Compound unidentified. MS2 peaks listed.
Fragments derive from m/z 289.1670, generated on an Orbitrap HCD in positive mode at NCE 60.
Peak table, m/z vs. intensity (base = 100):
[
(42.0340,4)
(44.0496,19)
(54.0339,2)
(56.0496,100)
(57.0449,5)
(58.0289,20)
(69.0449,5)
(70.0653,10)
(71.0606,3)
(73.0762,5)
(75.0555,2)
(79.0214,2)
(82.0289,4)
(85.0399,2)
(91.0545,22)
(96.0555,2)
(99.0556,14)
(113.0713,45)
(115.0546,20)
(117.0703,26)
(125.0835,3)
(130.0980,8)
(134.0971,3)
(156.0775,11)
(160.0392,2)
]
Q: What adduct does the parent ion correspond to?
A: [M+H]+
Q: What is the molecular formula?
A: C15H20N4O2
Q: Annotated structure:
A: c1ccccc1C1CC1NC(=O)N1CC(NC(=O)NC)C1
